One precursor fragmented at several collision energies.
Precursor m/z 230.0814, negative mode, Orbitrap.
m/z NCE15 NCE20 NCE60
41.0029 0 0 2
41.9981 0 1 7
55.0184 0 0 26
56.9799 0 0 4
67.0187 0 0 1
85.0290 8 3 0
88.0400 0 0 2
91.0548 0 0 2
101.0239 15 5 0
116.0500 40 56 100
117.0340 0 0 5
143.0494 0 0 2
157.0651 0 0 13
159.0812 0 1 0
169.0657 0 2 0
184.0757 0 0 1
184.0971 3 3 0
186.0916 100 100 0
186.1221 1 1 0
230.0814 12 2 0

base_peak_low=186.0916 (C12H12NO-); base_peak_high=116.0500 (C8H6N-)
Question: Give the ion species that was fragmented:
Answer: [M-H]-
Question: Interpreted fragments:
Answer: 186.0916 C12H12NO-; 157.0651 C11H9O-; 116.0500 C8H6N-; 101.0239 C4H5O3-; 55.0184 C3H3O-
Question: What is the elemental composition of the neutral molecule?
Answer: C13H13NO3
Question: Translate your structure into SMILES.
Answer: O=C(O)C1(C(=O)N2Cc3ccccc3C2)CC1
